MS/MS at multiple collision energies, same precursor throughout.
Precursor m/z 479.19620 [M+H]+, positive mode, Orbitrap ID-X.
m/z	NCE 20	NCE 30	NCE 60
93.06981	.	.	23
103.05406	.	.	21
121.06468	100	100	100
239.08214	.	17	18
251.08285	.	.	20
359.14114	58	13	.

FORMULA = C30H26N2O4
CLASS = Anthraquinones
SMILES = O=C1c2ccccc2C(=O)c2c(NCCc3ccc(O)cc3)ccc(NCCc3ccc(O)cc3)c21
